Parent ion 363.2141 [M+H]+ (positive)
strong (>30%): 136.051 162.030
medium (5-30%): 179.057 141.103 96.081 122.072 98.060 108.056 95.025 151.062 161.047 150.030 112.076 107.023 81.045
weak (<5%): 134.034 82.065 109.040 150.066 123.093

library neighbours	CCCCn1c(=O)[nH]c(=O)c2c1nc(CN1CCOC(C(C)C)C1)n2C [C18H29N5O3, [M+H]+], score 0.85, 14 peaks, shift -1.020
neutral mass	362.2066
formula	C17H26N6O3
smiles	CCCCn1c(=O)[nH]c(=O)c2c1nc(CN1CCC(C(N)=O)CC1)n2C
name	1-[(3-butyl-7-methyl-2,6-dioxo-2,3,6,7-tetrahydro-1H-purin-8-yl)methyl]piperidine-4-carboxamide
instrument	Bruker timsTOF Pro 2
collision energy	60 eV
ccs	190.2
